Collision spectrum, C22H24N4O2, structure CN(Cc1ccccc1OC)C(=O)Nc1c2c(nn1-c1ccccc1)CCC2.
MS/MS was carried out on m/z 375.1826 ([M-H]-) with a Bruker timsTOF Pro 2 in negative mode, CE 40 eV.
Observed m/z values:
[
| 375.184 | 340 |
| 343.157 | 113 |
| 315.163 | 999 |
| 236.083 | 194 |
| 224.083 | 156 |
| 197.096 | 325 |
| 196.052 | 287 |
| 183.092 | 105 |
]
